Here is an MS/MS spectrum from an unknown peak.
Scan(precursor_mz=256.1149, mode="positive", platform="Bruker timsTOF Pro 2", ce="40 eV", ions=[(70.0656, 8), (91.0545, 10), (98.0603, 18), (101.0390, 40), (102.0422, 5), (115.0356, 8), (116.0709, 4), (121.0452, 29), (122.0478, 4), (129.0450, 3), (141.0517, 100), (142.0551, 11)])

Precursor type [M+H]+; M(neutral) = 256.1149 - 1.0073 = 255.1076 Da.
My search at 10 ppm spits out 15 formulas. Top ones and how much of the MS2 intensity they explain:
C6H15F2N7S -0.6 ppm, 53%
C8H13N7O3 -1.4 ppm, 82%
C13H15F2NO2 +2.1 ppm, 90%
C9H22NO3PS +7.1 ppm, 59%
C6H12F3N7O +8.2 ppm, 59%
On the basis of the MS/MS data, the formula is C13H15F2NO2 (+2.1 ppm; 6 rings and double bonds).
Peak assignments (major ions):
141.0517 C8H7F2+, loss of C5H9NO2
121.0452 C8H6F+, loss of C5H10FNO2
116.0709 C5H10NO2+, loss of C8H6F2
115.0356 C6H5F2+, loss of C7H11NO2
101.0390 C8H5+, loss of C5H11F2NO2
98.0603 C5H8NO+, loss of C8H8F2O
91.0545 C7H7+, loss of C6H9F2NO2; benzyl/tropylium
70.0656 C4H8N+, loss of C9H8F2O2; pyrrolinium (proline/pyrrolidine immonium)
Taken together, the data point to CC(c1ccc(F)c(F)c1)N1CCC(C(=O)O)C1 (C13H15F2NO2).
